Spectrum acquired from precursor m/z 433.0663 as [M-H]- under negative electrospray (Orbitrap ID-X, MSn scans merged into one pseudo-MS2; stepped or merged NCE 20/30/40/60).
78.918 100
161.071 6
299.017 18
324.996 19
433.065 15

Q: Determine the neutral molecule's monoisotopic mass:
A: 434.0742
Q: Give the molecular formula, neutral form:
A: C22H19BrN4O
Q: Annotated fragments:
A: 324.996 C16H10BrN2O-; 299.017 C15H12BrN2-; 161.071 C9H9N2O-; 78.918 Br-
Q: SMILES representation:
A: O=C(CCc1c(-c2ccc(Br)cc2)nc2ccccn12)NCc1cccnc1
Q: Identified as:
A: 3-[2-(4-BROMOPHENYL)IMIDAZO[1,2-A]PYRIDIN-3-YL]-N-[(PYRIDIN-3-YL)METHYL]PROPANAMIDE
